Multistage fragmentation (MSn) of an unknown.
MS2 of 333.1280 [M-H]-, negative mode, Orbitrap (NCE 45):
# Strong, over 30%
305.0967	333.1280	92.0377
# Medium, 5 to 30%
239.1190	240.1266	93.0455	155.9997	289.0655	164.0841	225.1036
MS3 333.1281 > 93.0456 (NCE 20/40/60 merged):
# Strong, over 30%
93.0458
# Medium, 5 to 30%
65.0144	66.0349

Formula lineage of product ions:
C17H21N2O3S- -(C12H16O3S)-> C5H5N2-
{"formula": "C17H22N2O3S", "smiles": "CCOc1ccc(C(C)(C)C)cc1S(=O)(=O)Nc1ccncc1", "name": "5-tert-Butyl-2-ethoxy-N-pyridin-4-yl-benzenesulfonamide"}
